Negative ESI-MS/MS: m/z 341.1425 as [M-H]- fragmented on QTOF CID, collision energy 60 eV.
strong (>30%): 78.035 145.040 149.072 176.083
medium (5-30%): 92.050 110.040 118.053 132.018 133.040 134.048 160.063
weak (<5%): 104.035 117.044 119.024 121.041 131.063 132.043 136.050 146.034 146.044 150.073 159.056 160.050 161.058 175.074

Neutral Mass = 342.1492
Formula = C18H19FN4O2
Fragments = 176.083 C9H10N3O-; 160.063 C9H8N2O-; 149.072 C8H9N2O-; 145.040 C8H5N2O-; 110.040 C6H5FN-
Groups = amide, nitrile, benzene ring, aryl fluoride
Smiles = CCc1nn(CCC(=O)Nc2ccc(F)cc2)c(=O)c(C#N)c1CC
Name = 3-(5-cyano-3,4-diethyl-6-oxo-1,6-dihydropyridazin-1-yl)-N-(4-fluorophenyl)propanamide
